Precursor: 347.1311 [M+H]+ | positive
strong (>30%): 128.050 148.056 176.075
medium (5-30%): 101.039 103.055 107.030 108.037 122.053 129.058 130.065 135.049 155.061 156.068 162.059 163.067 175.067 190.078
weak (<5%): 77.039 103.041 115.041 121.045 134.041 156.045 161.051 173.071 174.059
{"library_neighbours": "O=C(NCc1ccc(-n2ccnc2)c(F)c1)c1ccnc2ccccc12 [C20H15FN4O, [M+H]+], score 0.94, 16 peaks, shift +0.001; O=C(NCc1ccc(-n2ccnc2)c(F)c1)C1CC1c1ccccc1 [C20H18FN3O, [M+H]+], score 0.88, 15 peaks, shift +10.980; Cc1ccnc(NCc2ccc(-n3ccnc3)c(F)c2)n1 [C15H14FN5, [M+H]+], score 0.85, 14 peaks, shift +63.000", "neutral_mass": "346.1230", "candidate_formulas": "C11H24ClFN4O3S (-1.0 ppm), C18H20FN2O2P (-2.4 ppm), C20H15FN4O (+2.4 ppm); 80 CHNOPSFCl formulas within 10 ppm", "formula": "C20H15FN4O", "precursor_ion": "C20H16FN4O+", "groups": "amide, benzene ring, pyridine, imidazole, aryl fluoride", "smiles": "O=C(NCc1ccc(-n2ccnc2)c(F)c1)c1cncc2ccccc12", "instrument": "Bruker timsTOF Pro 2", "collision_energy": "60 eV", "ccs": "193.6"}
